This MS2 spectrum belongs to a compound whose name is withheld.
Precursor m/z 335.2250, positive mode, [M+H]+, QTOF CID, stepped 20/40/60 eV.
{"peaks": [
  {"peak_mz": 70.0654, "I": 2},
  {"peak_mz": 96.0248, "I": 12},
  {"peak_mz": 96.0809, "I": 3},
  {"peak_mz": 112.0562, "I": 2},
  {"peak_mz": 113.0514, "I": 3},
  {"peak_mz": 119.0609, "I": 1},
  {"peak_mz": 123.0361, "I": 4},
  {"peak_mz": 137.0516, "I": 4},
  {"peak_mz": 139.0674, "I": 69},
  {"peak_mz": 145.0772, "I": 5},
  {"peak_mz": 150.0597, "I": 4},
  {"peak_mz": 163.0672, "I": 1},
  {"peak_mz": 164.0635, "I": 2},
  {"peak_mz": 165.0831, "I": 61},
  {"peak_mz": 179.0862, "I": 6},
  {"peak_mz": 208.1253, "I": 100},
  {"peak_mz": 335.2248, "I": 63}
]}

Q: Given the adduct [M+H]+, what is the neutral mass? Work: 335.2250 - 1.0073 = 334.2177 Da.
Candidates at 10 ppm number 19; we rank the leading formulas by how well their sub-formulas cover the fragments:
C18H27FN4O +2.5 ppm, 97%
C13H30N6O2S +7.9 ppm, 94%
C21H26N4 +5.9 ppm, 43%
The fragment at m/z 113.0514 argues against C13H30N6O2S, since only C18H27FN4O gives a fit, namely C5H6FN2+.
Fragment-based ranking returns C18H27FN4O; error = +2.5 ppm, RDBE = 7.
Can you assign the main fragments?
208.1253 C11H15FN3+, loss of C7H13NO
165.0831 C9H10FN2+, loss of C9H18N2O
150.0597 C8H7FN2+, loss of C10H21N2O
139.0674 C7H8FN2+, loss of C11H20N2O
137.0516 C7H6FN2+, loss of C11H22N2O
123.0361 C6H4FN2+, loss of C12H24N2O
96.0248 C5H3FN+, loss of C13H25N3O
For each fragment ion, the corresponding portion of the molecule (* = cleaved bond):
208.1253 *C(C)N1CCN(c2ncccc2F)CC1
165.0831 *CCN(CC*)c1ncccc1F
96.0248 *c1ncccc1F
Formula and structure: C18H27FN4O; CC(C(=O)N1CCCCCC1)N1CCN(c2ncccc2F)CC1
